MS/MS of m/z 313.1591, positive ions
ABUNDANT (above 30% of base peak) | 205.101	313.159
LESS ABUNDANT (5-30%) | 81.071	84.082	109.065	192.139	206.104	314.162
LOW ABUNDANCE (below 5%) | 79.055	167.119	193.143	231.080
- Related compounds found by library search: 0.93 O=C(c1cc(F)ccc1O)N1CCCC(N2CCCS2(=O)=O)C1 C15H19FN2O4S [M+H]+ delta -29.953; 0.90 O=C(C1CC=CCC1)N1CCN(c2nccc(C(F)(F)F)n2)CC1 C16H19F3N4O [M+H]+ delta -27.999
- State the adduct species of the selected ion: [M+H]+
- Composition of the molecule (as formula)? C15H24N2O3S
- Which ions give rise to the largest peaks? 205.101 C8H17N2O2S+, 192.139 C12H18NO+, 109.065 C7H9O+, 84.082 C5H10N+, 81.071 C6H9+
- Annotation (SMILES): O=C(C1CC1C1CC1)N1CCCC(N2CCCS2(=O)=O)C1
- Which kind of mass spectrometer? Bruker timsTOF Pro 2
- Collision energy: 20 eV
- CCS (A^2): 170.0
